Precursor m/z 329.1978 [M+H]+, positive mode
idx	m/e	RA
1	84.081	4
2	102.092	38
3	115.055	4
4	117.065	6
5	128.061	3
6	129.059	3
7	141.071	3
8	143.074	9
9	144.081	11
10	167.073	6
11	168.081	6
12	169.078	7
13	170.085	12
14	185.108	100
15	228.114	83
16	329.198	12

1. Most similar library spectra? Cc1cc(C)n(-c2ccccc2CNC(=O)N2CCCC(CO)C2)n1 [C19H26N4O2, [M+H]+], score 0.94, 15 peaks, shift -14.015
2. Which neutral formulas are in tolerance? C18H24N4O2 (+1.8 ppm), C14H29FO7 (+2.4 ppm), C12H26F2N4O4 (-5.1 ppm), C11H29FN6S2 (+7.9 ppm); 29 CHNOPSFCl formulas within 10 ppm
3. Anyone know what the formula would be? C18H24N4O2
4. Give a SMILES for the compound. Cc1cc(C)n(-c2ccccc2CNC(=O)N2CCCC2CO)n1
5. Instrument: Bruker timsTOF Pro 2
6. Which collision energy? stepped 20/40/60 eV
7. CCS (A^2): 178.2
